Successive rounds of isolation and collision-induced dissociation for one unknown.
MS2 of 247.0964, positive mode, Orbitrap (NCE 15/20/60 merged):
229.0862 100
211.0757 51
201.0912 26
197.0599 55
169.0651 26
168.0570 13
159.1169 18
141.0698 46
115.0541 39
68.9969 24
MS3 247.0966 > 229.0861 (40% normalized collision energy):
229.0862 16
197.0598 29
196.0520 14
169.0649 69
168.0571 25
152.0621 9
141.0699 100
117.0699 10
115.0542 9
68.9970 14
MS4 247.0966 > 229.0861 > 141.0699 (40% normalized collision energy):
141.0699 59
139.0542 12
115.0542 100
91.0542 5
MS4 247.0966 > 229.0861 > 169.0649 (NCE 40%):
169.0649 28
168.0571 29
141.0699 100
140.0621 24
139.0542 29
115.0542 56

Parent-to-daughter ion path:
C14H15O4+ -(H2O)-> C14H13O3+ -(C3H4O3)-> C11H9+
C14H15O4+ -(H2O)-> C14H13O3+ -(C2H4O2)-> C12H9O+
ADDUCT: [M+H]+
FORMULA: C14H14O4
SMILES: COC1=CC(=O)OC(C=Cc2ccccc2)C1O
